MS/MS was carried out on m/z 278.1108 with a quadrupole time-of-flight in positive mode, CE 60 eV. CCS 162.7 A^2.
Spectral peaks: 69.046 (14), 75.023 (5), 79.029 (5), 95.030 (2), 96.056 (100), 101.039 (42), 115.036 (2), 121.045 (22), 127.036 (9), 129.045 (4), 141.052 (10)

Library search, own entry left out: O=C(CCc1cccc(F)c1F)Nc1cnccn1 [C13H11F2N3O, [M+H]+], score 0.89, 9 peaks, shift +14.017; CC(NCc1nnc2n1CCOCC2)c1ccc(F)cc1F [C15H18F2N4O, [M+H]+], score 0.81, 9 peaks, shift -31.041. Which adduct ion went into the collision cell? [M+H]+. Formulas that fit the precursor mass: C12H18F2NO2P (-2.9 ppm), C14H13F2N3O (+3.1 ppm), C8H15N5O6 (+4.7 ppm); 23 CHNOPSFCl formulas within 10 ppm. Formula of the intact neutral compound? C14H13F2N3O. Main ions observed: 141.052 C8H7F2+; 121.045 C8H6F+; 101.039 C8H5+. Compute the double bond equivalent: 9. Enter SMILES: CC(CC(=O)Nc1cnccn1)c1ccc(F)cc1F.
